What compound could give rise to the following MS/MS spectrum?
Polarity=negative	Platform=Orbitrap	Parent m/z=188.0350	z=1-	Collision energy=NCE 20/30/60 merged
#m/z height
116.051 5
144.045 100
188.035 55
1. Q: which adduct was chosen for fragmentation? [M-H]-
2. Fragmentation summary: 144.045 C9H6NO-, 116.051 C8H6N-
3. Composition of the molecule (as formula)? C10H7NO3
4. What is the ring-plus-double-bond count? 8
5. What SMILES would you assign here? C(=O)(O)c1ncc2ccccc2c1O
6. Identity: 4-hydroxyisoquinoline-3-carboxylic acid
